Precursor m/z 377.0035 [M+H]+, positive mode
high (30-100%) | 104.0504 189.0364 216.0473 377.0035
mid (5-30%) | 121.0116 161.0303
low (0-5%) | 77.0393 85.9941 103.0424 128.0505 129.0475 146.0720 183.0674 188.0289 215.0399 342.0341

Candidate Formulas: C16H10Cl2N4OS (+2.6 ppm), C13H7F3N2O6S (-3.9 ppm), C12H9ClN2O10 (+4.4 ppm), C11H12ClF2O8P (+9.5 ppm); 196 CHNOPSFCl formulas within 10 ppm
Formula: C16H10Cl2N4OS
Diagnostic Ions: 77.0393 = phenyl
Groups: benzene ring, aryl chloride
Smiles: Clc1ccc(OCc2nn3c(-c4ccccc4)nnc3s2)c(Cl)c1
Instrument: Bruker timsTOF Pro 2
Collision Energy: 20/40/60 eV combined
Ccs: 186.9
